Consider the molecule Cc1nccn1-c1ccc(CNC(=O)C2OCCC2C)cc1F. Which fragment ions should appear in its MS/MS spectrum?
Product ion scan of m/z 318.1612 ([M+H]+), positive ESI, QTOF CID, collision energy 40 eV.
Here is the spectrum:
318.1618 = 100%; 190.0906 = 57%; 232.0887 = 30%; 148.0563 = 27%; 216.0936 = 24%; 290.1665 = 22%
CCS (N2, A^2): 182.4
